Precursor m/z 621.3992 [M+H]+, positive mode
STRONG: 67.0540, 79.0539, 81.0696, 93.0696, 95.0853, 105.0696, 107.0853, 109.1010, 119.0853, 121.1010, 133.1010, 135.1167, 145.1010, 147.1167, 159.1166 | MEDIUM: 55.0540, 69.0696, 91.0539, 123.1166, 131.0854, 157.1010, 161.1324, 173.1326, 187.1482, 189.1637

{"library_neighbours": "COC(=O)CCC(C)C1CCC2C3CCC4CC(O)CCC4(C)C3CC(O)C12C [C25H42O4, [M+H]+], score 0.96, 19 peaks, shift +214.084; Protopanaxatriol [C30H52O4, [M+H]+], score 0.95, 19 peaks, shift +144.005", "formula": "C35H56O9", "fragments": "121.1010 C9H13+, 119.0853 C9H11+, 107.0853 C8H11+, 95.0853 C7H11+, 81.0696 C6H9+", "class": "Triterpenoids", "np_class": "Terpenoids > Triterpenoids", "smiles": "C=C(C)C(O)CCC(C)(O)C1(O)CCC2(C)C1C(OC(C)=O)CC1C3(C)CCC(OC(=O)CC(=O)O)C(C)(C)C3CCC12C", "instrument": "Orbitrap ID-X", "collision_energy": "NCE 60%"}
